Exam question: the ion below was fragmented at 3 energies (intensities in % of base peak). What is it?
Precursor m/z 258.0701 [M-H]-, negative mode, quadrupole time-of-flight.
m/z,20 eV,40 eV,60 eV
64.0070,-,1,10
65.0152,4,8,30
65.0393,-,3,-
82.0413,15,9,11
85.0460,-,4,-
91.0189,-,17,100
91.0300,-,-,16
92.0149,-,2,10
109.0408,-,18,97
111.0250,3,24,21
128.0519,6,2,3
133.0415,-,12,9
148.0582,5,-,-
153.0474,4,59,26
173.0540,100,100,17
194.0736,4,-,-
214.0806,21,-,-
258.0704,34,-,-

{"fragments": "214.0806 C9H10F2N3O-; 111.0250 C6H4FO-; 109.0408 C5H5N2O-; 91.0189 C6H3O-; 82.0413 C3H4N3-", "formula": "C10H11F2N3O3", "smiles": "N(C(=O)CC1CC(F)(F)C1)c1cc(C(=O)O)[nH]n1"}
